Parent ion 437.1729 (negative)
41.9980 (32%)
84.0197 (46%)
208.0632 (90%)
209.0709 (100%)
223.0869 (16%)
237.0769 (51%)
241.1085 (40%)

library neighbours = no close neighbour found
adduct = [M-H]-
candidate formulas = C25H22N6O2 (-0.6 ppm), C19H27ClF4N4O (-1.8 ppm), C18H27N6O5P (+4.8 ppm); 101 CHNOPSFCl formulas within 5 ppm
formula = C25H22N6O2
fragments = 41.9980 CNO-
smiles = COc1ccccc1-n1nnc(C(=O)NCCc2c[nH]c3ccccc23)c1-c1ccccn1
instrument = Orbitrap ID-X
collision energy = NCE 30%
